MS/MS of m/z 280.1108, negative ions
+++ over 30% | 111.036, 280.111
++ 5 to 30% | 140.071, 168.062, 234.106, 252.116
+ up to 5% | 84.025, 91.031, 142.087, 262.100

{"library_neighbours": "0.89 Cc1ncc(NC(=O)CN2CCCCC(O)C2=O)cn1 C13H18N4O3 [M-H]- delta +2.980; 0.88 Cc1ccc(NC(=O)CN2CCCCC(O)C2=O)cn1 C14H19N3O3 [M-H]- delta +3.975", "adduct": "[M-H]-", "neutral_mass": "281.1176", "candidate_formulas": "C13H16FN3O3 (+1.8 ppm), C10H21Cl2N5 (+2.4 ppm), C13H19ClF3N (+8.1 ppm), C21H15N (-8.4 ppm), C11H16ClN7 (+8.9 ppm); 21 CHNOPSFCl formulas within 10 ppm", "formula": "C13H16FN3O3", "fragments": "262.100 C13H13FN3O2-; 252.116 C12H15FN3O2-; 234.106 C12H13FN3O-; 140.071 C7H10NO2-; 111.036 C5H4FN2-", "smiles": "O=C(CN1CCCCC(O)C1=O)Nc1ccc(F)cn1", "instrument": "Bruker timsTOF Pro 2", "collision_energy": "stepped 20/40/60 eV", "ccs": "164.2"}
